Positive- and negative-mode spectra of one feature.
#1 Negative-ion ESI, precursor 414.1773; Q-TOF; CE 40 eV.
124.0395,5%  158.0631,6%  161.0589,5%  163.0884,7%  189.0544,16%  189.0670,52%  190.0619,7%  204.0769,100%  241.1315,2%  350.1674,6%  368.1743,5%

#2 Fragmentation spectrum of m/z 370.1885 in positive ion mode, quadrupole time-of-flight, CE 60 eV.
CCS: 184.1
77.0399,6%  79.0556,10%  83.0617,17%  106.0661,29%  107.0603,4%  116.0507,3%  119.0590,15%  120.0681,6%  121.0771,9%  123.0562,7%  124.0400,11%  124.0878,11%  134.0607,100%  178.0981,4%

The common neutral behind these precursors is 369.1791 from 414.1773 as [M+HCOO]-, 369.1812 from 370.1885 as [M+H]+.
formula: C19H23N5O3
fragments: from the [M+H]+ precursor, 134.0607 C8H8NO+; 124.0878 C6H10N3+; 124.0400 C6H6NO2+; 106.0661 C7H8N+; 83.0617 C4H7N2+
smiles: CN(Cc1cccc(C(N)=O)c1)C(=O)C1CC(=O)N(C)C1c1nccn1C
